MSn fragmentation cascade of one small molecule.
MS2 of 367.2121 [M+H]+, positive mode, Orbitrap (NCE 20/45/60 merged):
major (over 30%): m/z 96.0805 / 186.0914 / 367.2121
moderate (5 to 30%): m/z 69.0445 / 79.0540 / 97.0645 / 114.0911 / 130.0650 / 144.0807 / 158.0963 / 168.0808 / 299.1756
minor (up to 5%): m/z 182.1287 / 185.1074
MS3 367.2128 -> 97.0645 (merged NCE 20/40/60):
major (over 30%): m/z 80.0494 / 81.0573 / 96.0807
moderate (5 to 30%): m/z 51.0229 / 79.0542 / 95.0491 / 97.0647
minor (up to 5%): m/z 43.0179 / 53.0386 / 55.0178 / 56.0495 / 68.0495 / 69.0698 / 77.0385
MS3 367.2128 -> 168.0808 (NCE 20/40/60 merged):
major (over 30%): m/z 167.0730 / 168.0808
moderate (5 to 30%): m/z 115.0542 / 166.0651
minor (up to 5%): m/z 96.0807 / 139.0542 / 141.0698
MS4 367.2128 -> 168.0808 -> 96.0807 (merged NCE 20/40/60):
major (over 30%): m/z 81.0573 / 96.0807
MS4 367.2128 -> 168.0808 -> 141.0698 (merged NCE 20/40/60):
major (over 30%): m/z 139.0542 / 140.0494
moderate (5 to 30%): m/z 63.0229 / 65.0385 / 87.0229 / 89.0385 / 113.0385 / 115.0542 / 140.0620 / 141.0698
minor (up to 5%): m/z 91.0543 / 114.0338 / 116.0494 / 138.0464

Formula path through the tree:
C21H27N4O2+ -(C15H18N4O)-> C6H9O+
C21H27N4O2+ -(C9H17N3O2)-> C12H10N+ -(C6)-> C6H10N+
C21H27N4O2+ -(C9H17N3O2)-> C12H10N+ -(CHN)-> C11H9+
Q: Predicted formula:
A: C21H26N4O2
Q: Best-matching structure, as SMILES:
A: c1nccn1CC1CC(O)C(NC(=O)CCCc2c[nH]c3ccccc23)C1
